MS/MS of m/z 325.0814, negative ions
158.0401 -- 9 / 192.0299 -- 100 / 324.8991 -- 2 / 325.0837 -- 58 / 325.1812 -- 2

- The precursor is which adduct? [M-H]-
- Formula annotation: C18H15FN2OS
- Annotate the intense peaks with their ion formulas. 192.0299 C10H7FNS-
- Please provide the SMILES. Cc1sc(CNC(=O)c2ccccc2)nc1-c1ccc(F)cc1
- Name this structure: N-{[4-(4-fluorophenyl)-5-methyl-1,3-thiazol-2-yl]methyl}benzamide
- Instrument: Bruker timsTOF Pro 2
- Energy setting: 20 eV
- CCS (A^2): 183.8
